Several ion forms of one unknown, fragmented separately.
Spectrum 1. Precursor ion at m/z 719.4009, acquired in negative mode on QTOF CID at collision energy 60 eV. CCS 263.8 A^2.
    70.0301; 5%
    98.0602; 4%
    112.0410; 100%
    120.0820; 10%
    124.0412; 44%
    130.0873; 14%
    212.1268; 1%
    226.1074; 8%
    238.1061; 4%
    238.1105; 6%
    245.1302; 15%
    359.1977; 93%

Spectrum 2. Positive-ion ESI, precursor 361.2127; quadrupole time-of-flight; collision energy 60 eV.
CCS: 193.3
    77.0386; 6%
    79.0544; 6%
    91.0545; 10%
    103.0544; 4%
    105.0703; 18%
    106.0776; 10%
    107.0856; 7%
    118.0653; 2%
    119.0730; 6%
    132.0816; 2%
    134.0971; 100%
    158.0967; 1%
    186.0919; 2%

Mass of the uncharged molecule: 360.2041 from 719.4009 as [2M-H]-; 360.2054 from 361.2127 as [M+H]+.
Neutral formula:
C20H28N2O4
Major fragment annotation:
from the [M+H]+ precursor, 134.0971 C9H12N+; 107.0856 C8H11+; 106.0776 C8H10+; 105.0703 C8H9+; 91.0545 C7H7+
Propose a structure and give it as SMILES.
CCCC(CNC(=O)C1CCC(=O)N(c2ccc(C)c(C)c2)C1)C(=O)O
